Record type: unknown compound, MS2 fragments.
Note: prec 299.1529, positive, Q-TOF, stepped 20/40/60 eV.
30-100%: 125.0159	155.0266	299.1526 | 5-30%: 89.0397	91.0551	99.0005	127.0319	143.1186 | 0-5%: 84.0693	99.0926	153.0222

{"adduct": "[M+H]+", "formula": "C15H23ClN2O2", "smiles": "COc1ccc(Cl)cc1CN1CCN(CC(C)O)CC1"}
